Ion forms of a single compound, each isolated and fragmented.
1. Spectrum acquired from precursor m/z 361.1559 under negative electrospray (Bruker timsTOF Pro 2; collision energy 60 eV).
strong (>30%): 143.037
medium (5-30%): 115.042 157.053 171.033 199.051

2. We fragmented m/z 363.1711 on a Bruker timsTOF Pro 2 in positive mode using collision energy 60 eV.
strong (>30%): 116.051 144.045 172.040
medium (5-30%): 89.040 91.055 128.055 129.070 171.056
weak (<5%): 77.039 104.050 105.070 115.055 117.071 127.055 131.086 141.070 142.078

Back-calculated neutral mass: 362.1632 from 361.1559 as [M-H]-, 362.1638 from 363.1711 as [M+H]+.
{"formula": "C22H22N2O3", "fragments": "from the [M-H]- precursor, 199.051 C11H7N2O2-, 171.033 C10H5NO2-, 157.053 C10H7NO-, 143.037 C9H5NO-, 115.042 C8H5N-", "smiles": "c12ccccc1[nH]cc(C(=O)NCC1(c3ccccc3)CCOCC1)c2=O", "name": "4-oxo-N-[(4-phenyloxan-4-yl)methyl]-1,4-dihydroquinoline-3-carboxamide"}
